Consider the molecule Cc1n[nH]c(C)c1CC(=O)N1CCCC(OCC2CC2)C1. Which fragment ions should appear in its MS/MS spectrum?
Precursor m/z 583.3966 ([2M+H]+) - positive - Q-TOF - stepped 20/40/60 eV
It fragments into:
0-5%: 102.0913	109.0758
5-30%: 84.0806	163.1233	238.1557
30-100%: 292.2024
CCS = 248.5
